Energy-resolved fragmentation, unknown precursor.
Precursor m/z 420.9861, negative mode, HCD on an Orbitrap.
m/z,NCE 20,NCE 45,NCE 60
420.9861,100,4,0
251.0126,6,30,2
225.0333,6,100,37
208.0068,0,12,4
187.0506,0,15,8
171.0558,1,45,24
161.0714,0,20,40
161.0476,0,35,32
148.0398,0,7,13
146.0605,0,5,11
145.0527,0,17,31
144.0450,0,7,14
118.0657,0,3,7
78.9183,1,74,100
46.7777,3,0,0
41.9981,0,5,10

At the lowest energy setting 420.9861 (C17H14BrN2O4S-) is the base peak; at the highest, 78.9183 (Br-) is.
ADDUCT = [M-H]-
FRAGMENTS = 251.0126 C10H7N2O4S-; 225.0333 C9H9N2O3S-; 208.0068 C9H6NO3S-; 146.0605 C9H8NO-; 145.0527 C9H7NO-; 144.0450 C9H6NO-; 78.9183 Br-
FORMULA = C17H15BrN2O4S
SMILES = c1(CC(=O)NS(=O)(=O)c2ccc3c(c2)CCC(=O)N3)ccc(Br)cc1
